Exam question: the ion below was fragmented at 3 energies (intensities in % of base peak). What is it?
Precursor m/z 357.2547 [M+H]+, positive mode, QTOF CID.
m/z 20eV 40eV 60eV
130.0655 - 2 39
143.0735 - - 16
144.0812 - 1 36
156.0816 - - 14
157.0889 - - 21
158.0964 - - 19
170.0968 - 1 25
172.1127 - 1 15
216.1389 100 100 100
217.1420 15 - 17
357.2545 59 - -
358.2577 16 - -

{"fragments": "216.1389 C14H18NO+; 172.1127 C12H14N+; 170.0968 C12H12N+; 158.0964 C11H12N+; 157.0889 C11H11N+; 156.0816 C11H10N+; 144.0812 C10H10N+; 143.0735 C10H9N+", "formula": "C22H32N2O2", "smiles": "CC1CCC(NC(=O)C(C)N2CC3(CCOCC3)c3ccccc32)CC1"}
